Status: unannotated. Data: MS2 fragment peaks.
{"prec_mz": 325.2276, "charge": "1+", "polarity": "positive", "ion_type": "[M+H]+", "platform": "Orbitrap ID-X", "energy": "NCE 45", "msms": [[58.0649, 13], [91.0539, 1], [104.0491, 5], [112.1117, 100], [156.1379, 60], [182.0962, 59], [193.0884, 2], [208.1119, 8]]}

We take [M+H]+, so the intact neutral weighs 325.2276 - 1.0073 = 324.2203 Da.
Q: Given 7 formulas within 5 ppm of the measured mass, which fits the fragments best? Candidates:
C21H28N2O +0.5 ppm, 100%
C11H26F2N8O +1.7 ppm, 97%
C13H32N4O3S +2.5 ppm, 73%
The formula C21H28N2O best accounts for the observed fragments, at +0.5 ppm and RDBE 9.
Can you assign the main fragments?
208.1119 C15H14N+, loss of C6H15NO
182.0962 C13H12N+, loss of C8H17NO
156.1379 C9H18NO+, loss of C12H11N
112.1117 C7H14N+, loss of C14H15NO
104.0491 C7H6N+, loss of C14H23NO
58.0649 C3H8N+, loss of C18H21NO
Putative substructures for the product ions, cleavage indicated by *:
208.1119 *CC(*)CN(c1ccccc1)c1ccccc1
182.0962 *CN(c1ccccc1)c1ccccc1
156.1379 *CC(O)CN1CCCCCC1
112.1117 *CN1CCCCCC1
Matched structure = 1-(1-azepanyl)-3-(diphenylamino)-2-propanol, C21H28N2O, OC(CN1CCCCCC1)CN(c1ccccc1)c1ccccc1
